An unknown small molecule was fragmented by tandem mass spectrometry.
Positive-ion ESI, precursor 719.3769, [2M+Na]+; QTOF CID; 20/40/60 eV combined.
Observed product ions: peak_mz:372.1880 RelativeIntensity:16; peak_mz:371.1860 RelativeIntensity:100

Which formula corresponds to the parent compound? C21H24N4O. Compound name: N-[2-methyl-2-(pyridin-2-yl)propyl]-1-(2-phenylethyl)-1H-pyrazole-3-carboxamide. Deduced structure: CC(C)(CNC(=O)c1ccn(CCc2ccccc2)n1)c1ccccn1.
